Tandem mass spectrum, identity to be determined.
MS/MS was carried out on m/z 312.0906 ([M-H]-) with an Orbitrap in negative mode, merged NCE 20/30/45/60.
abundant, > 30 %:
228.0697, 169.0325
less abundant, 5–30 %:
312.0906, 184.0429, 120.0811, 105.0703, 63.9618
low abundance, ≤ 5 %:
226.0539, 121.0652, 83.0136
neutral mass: 313.0984
precursor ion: C14H18NO5S-
fragments: 228.0697 C10H14NO3S-; 226.0539 C10H12NO3S-; 184.0429 C8H10NO2S-; 169.0325 C8H9O2S-; 105.0703 C8H9-; 83.0136 C4H3O2-; 63.9618 O2S-
formula: C14H19NO5S
rdbe: 6
groups: carboxylic acid; sulfonamide; benzene ring; morpholine
smiles: Cc1ccc(S(=O)(=O)N2CCOC(CC(=O)O)C2)cc1C
